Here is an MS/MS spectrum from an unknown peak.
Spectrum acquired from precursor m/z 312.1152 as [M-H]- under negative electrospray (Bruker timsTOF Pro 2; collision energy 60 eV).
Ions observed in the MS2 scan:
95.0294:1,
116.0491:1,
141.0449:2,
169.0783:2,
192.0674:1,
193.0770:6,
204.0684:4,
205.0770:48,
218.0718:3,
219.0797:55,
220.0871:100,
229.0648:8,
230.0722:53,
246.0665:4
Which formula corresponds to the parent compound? C17H16FN3O2
Putative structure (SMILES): CC(O)C(=O)Nc1ccc2[nH]c(Cc3ccccc3F)nc2c1
